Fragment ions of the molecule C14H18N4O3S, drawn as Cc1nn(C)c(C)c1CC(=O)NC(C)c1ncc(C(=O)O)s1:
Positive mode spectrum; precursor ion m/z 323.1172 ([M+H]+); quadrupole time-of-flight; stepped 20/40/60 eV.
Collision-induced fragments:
FAINT, up to 5%: m/z 112.022 168.114 173.039
MODERATE, 5 to 30%: m/z 151.088 156.012
INTENSE, over 30%: m/z 123.093 323.118
Ion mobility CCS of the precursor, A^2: 176.2
